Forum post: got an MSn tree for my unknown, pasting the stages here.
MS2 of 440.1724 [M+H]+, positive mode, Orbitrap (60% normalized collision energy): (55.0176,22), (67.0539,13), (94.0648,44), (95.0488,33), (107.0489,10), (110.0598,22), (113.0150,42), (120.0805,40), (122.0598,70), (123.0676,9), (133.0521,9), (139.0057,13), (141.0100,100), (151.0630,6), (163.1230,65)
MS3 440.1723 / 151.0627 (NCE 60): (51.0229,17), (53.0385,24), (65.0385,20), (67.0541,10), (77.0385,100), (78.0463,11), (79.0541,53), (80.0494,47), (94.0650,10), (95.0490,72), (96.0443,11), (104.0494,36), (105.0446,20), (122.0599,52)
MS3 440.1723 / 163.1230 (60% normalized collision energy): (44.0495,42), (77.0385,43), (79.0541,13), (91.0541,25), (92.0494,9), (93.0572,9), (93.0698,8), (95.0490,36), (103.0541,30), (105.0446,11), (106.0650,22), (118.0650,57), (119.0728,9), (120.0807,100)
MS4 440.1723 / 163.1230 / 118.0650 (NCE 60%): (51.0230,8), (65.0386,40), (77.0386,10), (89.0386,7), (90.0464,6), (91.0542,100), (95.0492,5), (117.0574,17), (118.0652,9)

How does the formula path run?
C24H27ClN3O3+, minus C14H12ClNO3 gives C10H15N2+, minus C2H7N gives C8H8N+
Q: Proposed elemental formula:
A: C24H26ClN3O3
Q: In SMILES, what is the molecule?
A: O=C(COc1ccc(Cl)cc1)NCC(c1ccco1)N1CCN(c2ccccc2)CC1
